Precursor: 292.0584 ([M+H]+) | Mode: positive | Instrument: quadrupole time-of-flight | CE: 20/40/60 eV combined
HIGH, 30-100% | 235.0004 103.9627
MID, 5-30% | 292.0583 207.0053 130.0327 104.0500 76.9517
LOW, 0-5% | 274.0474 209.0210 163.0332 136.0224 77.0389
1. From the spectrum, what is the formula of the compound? C13H13N3OS2
2. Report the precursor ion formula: C13H14N3OS2+
3. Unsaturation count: 9
4. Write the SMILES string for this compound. C=CCNC(=O)CSc1nc(-c2ccccc2)ns1
